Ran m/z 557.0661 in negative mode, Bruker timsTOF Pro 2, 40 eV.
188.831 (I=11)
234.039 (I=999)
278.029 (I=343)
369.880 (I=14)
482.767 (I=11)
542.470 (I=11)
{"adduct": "[2M-H]-", "neutral_mass": "279.0365", "formula": "C13H10FNO3S", "fragments": "278.029 C13H9FNO3S-; 234.039 C12H9FNOS-", "rdbe": "9", "smiles": "O=C(Cc1ccsc1)Nc1ccc(F)c(C(=O)O)c1"}
